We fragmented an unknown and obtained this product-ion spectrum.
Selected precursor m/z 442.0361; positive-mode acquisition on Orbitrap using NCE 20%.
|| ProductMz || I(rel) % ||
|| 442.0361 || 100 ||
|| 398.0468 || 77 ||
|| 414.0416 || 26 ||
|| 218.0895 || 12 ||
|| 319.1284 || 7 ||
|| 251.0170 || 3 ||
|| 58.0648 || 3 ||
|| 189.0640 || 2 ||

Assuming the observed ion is [M+H]+, M is 442.0361 - 1.0073 = 441.0288 Da.
Allowing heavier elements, C18H15BrF3N3O2 fits at -2.6 ppm (RDBE 11).
Key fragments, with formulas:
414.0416 C17H16BrF3N3O+, loss of carbon monoxide (CO)
398.0468 C17H16BrF3N3+, loss of CO2
319.1284 C17H16F3N3+, loss of CBrO2
218.0895 C9H11F3N3+, loss of C9H5BrO2
Spectrum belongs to 4-[2-(2-Bromophenyl)acetyl]-1-[2-(trifluoromethyl)pyridin-4-yl]piperazin-2-one (C18H15BrF3N3O2); structure given as O=C(Cc1ccccc1Br)N1CCN(c2ccnc(C(F)(F)F)c2)C(=O)C1.
